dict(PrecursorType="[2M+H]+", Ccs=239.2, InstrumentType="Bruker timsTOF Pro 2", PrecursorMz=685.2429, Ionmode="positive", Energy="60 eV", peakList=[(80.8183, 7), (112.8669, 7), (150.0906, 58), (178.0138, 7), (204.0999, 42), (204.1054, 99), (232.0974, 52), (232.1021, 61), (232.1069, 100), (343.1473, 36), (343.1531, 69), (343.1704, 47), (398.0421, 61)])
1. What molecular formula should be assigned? C16H17F3N2O3
2. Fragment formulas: 232.0974 C13H14NO3+, 150.0906 C9H12NO+
3. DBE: 8
4. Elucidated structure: O=C1CC(C(=O)N2CCc3ccc(O)cc3C2)CN1CC(F)(F)F
